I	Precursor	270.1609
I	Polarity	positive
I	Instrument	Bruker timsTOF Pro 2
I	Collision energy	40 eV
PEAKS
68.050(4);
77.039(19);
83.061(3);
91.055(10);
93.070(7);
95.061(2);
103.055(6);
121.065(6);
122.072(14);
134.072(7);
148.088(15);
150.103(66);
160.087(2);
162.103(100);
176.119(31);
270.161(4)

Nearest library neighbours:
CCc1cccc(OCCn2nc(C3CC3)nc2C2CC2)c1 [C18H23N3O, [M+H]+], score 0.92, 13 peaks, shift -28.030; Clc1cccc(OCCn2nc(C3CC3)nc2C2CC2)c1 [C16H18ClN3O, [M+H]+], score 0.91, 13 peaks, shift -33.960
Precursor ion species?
[M+H]+
Neutral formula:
C16H19N3O
Key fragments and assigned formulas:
176.119 C10H14N3+; 162.103 C9H12N3+; 150.103 C8H12N3+; 148.088 C8H10N3+; 122.072 C6H8N3+; 93.070 C7H9+; 91.055 C7H7+; 77.039 C6H5+
Diagnostic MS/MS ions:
77.039 = phenyl
Compound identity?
3,5-dicyclopropyl-1-(2-phenoxyethyl)-1H-1,2,4-triazole
Any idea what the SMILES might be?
c1ccc(OCCn2nc(C3CC3)nc2C2CC2)cc1
